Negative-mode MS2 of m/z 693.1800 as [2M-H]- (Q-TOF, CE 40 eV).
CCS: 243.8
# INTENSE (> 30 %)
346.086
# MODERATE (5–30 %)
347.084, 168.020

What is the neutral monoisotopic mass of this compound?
347.0924
Elemental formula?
C18H18ClNO4
Moieties:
carboxylic acid, amide, methoxy, benzene ring, aryl chloride
Molecule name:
3-[(2-chloro-3-methylphenyl)formamido]-3-(3-methoxyphenyl)propanoic acid
Q: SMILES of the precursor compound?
c1ccc(C)c(Cl)c1C(=O)NC(CC(=O)O)c1cccc(OC)c1
